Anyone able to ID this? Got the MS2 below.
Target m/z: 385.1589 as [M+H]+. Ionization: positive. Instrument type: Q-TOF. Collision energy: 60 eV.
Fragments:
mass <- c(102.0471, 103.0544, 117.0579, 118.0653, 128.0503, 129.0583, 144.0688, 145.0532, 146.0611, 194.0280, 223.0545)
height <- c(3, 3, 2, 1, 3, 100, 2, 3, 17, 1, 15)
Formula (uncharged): C21H24N2O3S. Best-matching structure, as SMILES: CC(C)c1ccc(C(CO)N(C)S(=O)(=O)c2cccc3cnccc23)cc1.
